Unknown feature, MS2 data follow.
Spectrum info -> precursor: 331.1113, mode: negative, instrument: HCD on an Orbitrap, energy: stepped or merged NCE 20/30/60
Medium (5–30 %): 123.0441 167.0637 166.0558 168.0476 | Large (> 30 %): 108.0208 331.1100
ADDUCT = [M-H]-
FORMULA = C17H20N2O3S
GROUPS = amide, methoxy, benzene ring, thiazole
SMILES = COc1ccc(OCC(=O)Nc2nc3c(s2)CC(C)CC3)cc1
NAME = 2-(4-methoxyphenoxy)-N-(6-methyl-4,5,6,7-tetrahydro-1,3-benzothiazol-2-yl)acetamide
